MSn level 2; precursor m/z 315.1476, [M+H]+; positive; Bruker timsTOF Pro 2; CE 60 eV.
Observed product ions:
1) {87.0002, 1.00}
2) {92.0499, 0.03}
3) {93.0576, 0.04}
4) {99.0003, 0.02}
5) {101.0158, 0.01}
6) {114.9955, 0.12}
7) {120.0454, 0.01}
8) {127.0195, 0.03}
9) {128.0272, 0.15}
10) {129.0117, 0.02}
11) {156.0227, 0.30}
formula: C15H23ClN2O3
smiles: COc1ncc(CN2CC(C)(CO)C(C)(CO)C2)cc1Cl
name: [(3R,4S)-1-[(5-chloro-6-methoxypyridin-3-yl)methyl]-4-(hydroxymethyl)-3,4-dimethylpyrrolidin-3-yl]methanol
